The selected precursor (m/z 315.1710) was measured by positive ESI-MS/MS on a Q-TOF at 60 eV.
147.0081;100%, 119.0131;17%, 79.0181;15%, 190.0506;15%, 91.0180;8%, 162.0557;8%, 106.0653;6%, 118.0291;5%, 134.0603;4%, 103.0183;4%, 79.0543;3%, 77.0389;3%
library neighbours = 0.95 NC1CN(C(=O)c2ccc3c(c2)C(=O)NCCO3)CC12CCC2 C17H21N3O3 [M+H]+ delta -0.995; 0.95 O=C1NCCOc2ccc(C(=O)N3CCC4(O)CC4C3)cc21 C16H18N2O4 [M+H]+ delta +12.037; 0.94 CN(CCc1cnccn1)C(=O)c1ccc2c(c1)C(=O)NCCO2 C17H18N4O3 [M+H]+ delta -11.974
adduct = [M+H]+
candidate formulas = C18H22N2O3 (+2.2 ppm), C8H23FN8O2S (-3.7 ppm), C13H28FO5P (-6.7 ppm); 36 CHNOPSFCl formulas within 10 ppm
formula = C18H22N2O3
diagnostic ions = 77.0389 = phenyl
name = 7-(2-cyclopentylazetidine-1-carbonyl)-2,3,4,5-tetrahydro-1,4-benzoxazepin-5-one
smiles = O=C1NCCOc2ccc(C(=O)N3CCC3C3CCCC3)cc21
